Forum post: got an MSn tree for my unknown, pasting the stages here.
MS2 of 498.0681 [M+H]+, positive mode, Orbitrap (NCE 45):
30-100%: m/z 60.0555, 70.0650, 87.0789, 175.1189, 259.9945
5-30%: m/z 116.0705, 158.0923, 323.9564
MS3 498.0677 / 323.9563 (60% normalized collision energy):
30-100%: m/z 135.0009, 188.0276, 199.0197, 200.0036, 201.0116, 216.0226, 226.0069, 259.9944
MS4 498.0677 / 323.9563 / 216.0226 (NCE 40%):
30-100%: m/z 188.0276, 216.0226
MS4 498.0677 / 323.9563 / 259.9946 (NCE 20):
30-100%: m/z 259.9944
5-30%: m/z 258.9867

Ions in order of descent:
C17H20N7O5S3+, minus C6H14N4O2 gives C11H6N3O3S3+
{"formula": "C17H19N7O5S3", "class": "Carboxylic acids and derivatives / Amino acids, peptides, and analogues", "smiles": "NC(N)=NCCCC(NC(=O)c1sccc1NS(=O)(=O)c1cccc2nsnc12)C(=O)O"}
